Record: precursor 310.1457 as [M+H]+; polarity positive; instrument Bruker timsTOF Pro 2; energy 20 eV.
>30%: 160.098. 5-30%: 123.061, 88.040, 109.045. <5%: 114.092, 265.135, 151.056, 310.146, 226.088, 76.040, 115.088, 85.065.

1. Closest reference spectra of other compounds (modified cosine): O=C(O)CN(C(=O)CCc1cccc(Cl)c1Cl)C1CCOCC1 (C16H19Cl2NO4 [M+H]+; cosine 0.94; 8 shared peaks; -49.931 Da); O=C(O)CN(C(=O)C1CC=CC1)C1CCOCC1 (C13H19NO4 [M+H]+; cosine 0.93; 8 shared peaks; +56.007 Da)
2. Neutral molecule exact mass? 309.1376
3. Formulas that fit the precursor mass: C16H20FNO4 (+2.5 ppm), C14H22F3NOS (+3.2 ppm), C16H23NO3S (-4.7 ppm), C14H17F2N5O (-5.5 ppm), C11H18F3N5O2 (-9.2 ppm); 29 CHNOPSFCl formulas within 10 ppm
4. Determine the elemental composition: C16H20FNO4
5. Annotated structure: O=C(O)CN(C(=O)CCc1ccc(F)cc1)C1CCOCC1
